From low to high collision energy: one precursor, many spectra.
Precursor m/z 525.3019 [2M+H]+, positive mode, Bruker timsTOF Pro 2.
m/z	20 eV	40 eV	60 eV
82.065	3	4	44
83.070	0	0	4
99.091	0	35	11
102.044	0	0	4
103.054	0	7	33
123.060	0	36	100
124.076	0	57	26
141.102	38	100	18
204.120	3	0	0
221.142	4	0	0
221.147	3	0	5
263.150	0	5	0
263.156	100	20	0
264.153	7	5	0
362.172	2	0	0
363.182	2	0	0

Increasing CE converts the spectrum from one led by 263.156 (C15H20FN2O+) to one led by 123.060 (C8H8F+).
Question: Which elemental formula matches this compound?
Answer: C15H19FN2O
Question: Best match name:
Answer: 1-cyclopropyl-4-{[1-(3-fluorophenyl)ethyl]amino}pyrrolidin-2-one
Question: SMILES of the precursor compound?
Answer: CC(NC1CC(=O)N(C2CC2)C1)c1cccc(F)c1
